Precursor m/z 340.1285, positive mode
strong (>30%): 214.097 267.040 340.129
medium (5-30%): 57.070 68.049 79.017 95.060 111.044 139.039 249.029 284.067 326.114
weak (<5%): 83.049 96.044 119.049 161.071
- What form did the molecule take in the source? [M+H]+
- Exact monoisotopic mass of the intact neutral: 339.1219
- Formulas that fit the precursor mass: C10H21N5O6S (-0.1 ppm), C18H17N3O4 (-2.0 ppm), C10H22Cl2F3N5 (+2.3 ppm), C10H19ClFN7O3 (-2.9 ppm); 33 CHNOPSFCl formulas within 5 ppm
- Identify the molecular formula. C18H17N3O4
- Deduced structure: COC(=O)c1ccc(Cn2nc(C3CC3)n(-c3ccccc3)c2=O)o1
- Instrument: Orbitrap ID-X
- CE: stepped or merged NCE 20/30/45/60
